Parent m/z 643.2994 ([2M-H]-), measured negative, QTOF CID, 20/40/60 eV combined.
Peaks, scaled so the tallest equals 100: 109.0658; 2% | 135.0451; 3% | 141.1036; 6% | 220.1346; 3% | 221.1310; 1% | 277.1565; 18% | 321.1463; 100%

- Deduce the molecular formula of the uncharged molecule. C16H22N2O5
- Tentative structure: CCc1oc(C(=O)N2CC(C(=O)NC)CCC2C(=O)O)cc1C
